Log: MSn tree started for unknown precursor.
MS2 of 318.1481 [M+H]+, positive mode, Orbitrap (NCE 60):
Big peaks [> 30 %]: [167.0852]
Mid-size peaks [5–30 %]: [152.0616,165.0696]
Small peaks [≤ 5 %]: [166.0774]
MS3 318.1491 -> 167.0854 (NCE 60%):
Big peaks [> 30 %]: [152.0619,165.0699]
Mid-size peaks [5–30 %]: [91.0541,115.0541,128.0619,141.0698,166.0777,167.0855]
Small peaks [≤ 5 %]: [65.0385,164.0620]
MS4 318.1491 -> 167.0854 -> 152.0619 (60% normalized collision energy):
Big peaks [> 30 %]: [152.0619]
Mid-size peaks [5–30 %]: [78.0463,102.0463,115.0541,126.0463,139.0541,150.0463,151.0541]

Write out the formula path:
C21H20NO2+ -(C8H9NO2)-> C13H11+ -(CH3)-> C12H8+
Q: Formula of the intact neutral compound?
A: C21H19NO2
Q: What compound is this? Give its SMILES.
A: O=C(O)c1ccc(CNCc2ccc(-c3ccccc3)cc2)cc1
